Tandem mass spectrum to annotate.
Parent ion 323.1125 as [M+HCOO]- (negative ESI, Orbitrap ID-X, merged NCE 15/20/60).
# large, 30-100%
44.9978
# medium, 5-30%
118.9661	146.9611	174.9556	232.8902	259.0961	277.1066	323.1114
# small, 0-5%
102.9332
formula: C15H18O5
smiles: C12(C)CCC(O)C(C)=C1C(O)C(=O)OC2c1ccoc1
name: dictamdiol A
reported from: Dictamnus dasycarpus
